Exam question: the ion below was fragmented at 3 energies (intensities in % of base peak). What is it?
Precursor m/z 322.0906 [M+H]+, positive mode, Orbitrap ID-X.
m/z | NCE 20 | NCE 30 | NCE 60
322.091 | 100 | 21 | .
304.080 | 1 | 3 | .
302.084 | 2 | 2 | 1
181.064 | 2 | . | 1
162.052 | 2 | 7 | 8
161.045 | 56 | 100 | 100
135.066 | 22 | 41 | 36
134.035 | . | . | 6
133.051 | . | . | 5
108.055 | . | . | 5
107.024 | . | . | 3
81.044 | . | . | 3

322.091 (C14H11F3N5O+) rules the low-energy spectrum, and 161.045 (C7H5N4O+) rules the high-energy one.
{"fragments": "161.045 C7H5N4O+, 135.066 C6H7N4+", "formula": "C14H10F3N5O", "name": "3-{[1,2,4]TRIAZOLO[1,5-A]PYRIDIN-8-YL}-1-[3-(TRIFLUOROMETHYL)PHENYL]UREA", "smiles": "O=C(Nc1cccc(C(F)(F)F)c1)Nc1cccn2ncnc12"}
